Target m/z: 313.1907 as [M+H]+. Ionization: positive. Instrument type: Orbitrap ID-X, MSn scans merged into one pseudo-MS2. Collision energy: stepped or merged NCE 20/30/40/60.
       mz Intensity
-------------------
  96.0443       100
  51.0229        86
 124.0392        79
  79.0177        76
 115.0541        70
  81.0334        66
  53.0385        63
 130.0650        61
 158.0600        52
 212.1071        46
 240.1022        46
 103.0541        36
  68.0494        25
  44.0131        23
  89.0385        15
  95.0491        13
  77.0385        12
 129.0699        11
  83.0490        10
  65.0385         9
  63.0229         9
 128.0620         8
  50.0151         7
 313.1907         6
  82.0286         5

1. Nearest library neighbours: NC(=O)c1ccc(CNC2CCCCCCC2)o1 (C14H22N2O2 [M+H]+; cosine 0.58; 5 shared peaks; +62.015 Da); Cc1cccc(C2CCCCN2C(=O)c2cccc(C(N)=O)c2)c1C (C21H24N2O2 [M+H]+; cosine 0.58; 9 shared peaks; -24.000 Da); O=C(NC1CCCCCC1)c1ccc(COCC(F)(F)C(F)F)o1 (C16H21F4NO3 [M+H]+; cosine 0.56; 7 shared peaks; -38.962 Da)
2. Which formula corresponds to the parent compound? C19H24N2O2
3. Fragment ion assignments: 124.0392 C6H6NO2+; 115.0541 C9H7+; 96.0443 C5H6NO+; 79.0177 C5H3O+; 51.0229 C4H3+
4. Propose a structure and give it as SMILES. CCN(CC)Cc1ccc(C(=O)NC2Cc3ccccc3C2)o1
